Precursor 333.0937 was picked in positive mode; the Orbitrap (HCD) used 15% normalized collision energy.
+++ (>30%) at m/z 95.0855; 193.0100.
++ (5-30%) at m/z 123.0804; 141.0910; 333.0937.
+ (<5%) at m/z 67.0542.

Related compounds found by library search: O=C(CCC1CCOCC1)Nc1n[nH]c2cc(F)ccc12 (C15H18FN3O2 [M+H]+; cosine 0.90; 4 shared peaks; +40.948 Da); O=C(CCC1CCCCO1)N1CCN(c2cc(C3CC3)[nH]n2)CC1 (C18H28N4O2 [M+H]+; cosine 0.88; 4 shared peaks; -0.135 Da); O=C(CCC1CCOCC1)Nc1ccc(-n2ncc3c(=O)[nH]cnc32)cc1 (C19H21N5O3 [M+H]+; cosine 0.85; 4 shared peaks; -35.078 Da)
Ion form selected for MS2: [M+H]+
Formulas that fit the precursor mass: C13H20N2O4S2 (-0.1 ppm), C14H19ClFN2O2P (+2.3 ppm), C14H16N6S2 (-4.1 ppm); 40 CHNOPSFCl formulas within 5 ppm
Write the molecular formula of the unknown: C13H20N2O4S2
Which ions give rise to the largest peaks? 193.0100 C5H9N2O2S2+, 141.0910 C8H13O2+, 123.0804 C8H11O+, 95.0855 C7H11+, 67.0542 C5H7+
Q: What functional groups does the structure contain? amide, sulfonamide, thiazole
Any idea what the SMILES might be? Cc1nc(S(=O)(=O)NC(=O)CCC2CCOCC2)sc1C
